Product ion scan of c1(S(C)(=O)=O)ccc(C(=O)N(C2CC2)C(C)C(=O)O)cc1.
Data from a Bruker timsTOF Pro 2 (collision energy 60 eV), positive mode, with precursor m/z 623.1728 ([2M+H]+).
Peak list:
| m/z | RA [%] |
| :-: | :-: |
| 84.080 | 42 |
| 121.029 | 8 |
| 121.034 | 3 |
| 183.011 | 100 |
| 251.975 | 3 |
Ion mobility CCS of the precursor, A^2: 231.9
